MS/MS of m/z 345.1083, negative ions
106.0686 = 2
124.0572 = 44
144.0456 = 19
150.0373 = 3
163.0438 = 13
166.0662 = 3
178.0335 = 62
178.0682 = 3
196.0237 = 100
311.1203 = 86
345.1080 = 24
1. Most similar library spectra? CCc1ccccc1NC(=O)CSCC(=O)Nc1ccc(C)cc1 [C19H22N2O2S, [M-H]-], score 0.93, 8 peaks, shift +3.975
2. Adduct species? [M-H]-
3. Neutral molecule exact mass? 346.1151
4. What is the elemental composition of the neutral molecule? C18H19FN2O2S
5. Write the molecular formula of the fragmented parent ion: C18H18FN2O2S-
6. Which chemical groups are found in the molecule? amide; thioether; benzene ring; aryl fluoride
7. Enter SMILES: Cc1ccc(NC(=O)CSCC(=O)Nc2cc(F)ccc2C)cc1
8. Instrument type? Bruker timsTOF Pro 2
9. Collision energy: 20 eV
10. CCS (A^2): 183.2
